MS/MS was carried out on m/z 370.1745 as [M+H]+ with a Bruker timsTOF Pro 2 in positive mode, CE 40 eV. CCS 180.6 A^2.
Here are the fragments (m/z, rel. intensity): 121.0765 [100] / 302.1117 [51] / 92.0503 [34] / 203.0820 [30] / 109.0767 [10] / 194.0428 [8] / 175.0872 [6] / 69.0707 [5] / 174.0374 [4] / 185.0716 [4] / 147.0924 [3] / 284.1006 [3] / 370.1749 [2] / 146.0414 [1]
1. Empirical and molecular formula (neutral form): C18H22F3N3O2
2. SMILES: CC(C1CC1)N(CC(F)(F)F)C(=O)C1CC(=O)N(Cc2ccccn2)C1
